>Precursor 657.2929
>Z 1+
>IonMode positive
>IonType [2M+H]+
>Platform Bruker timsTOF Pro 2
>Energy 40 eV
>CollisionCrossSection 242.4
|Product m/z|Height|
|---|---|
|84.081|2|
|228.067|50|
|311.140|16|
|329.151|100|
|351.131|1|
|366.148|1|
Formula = C18H20N2O4
Fragments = 329.151 C18H21N2O4+; 311.140 C18H19N2O3+; 228.067 C13H10NO3+
Smiles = Cc1ccoc1C(=O)Nc1cccc(C(=O)N2CCCC(O)C2)c1
Name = N-[3-(3-hydroxypiperidine-1-carbonyl)phenyl]-3-methylfuran-2-carboxamide
